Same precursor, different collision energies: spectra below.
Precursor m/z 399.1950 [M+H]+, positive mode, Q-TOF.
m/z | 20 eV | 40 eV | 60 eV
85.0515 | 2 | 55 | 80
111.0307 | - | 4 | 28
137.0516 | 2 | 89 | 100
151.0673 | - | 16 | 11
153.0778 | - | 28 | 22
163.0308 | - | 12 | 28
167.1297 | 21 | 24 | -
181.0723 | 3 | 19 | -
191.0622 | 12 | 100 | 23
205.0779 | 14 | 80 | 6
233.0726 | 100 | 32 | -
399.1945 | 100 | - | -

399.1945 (C20H24FN6O2+) dominates at low energy and 137.0516 (C7H6FN2+) at high energy.
What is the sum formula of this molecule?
C20H23FN6O2
What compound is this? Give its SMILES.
O=C(CCCc1nc(-c2ccc(F)cc2)no1)Nc1ncn(C2CCCCC2)n1
